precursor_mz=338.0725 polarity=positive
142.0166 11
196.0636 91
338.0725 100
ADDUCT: [M+H]+
FORMULA: C15H16ClN3O2S
FRAGMENTS: 196.0636 C9H11ClN3+; 142.0166 C5H5ClN3+
SMILES: n1cc(Cl)cnc1N1CCC(S(=O)(=O)c2ccccc2)CC1
INSTRUMENT: Orbitrap ID-X
COLLISION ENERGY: 20% (normalized)
